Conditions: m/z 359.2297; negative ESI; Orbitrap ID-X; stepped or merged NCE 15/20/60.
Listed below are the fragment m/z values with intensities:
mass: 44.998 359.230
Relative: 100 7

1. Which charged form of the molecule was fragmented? [M+HCOO]-
2. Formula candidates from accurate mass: C15H30N4O3 (-0.9 ppm)
3. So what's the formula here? C15H30N4O3
4. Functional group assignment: methoxy, urea, piperidine
5. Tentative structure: COCCNC(=O)NCC1CCN(C(=O)NC(C)(C)C)CC1
